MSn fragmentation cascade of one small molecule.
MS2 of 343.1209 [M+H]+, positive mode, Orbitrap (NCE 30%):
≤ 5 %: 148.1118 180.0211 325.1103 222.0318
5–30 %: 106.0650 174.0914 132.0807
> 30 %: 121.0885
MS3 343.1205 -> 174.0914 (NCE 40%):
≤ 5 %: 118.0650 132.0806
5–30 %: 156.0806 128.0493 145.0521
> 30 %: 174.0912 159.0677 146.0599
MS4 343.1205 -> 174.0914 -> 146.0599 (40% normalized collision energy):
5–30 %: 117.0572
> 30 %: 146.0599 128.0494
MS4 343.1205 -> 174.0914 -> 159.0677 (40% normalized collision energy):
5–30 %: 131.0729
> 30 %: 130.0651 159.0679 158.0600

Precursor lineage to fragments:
C19H20ClN2O2+ -(C8H8ClNO)-> C11H12NO+ -(C2H4)-> C9H8NO+
C19H20ClN2O2+ -(C8H8ClNO)-> C11H12NO+ -(CH3)-> C10H9NO+
formula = C19H19ClN2O2
smiles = CCc1ccc(NC2CC(=O)N(c3ccc(Cl)cc3C)C2=O)cc1
